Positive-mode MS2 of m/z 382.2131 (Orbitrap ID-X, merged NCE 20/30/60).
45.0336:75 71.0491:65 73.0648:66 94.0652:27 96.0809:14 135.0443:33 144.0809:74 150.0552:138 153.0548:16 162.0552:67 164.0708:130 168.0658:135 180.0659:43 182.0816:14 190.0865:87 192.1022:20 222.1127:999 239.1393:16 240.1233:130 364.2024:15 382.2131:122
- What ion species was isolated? [M+H]+
- State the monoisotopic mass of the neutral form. 381.2052
- Candidate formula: C22H27N3O3
- Predicted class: Indoles
- Does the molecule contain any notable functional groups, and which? amide, methoxy, benzene ring, pyridine, indole
- Structure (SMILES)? COCCCn1c(C)cc(C)c(C(=O)NCCc2c[nH]c3ccccc23)c1=O
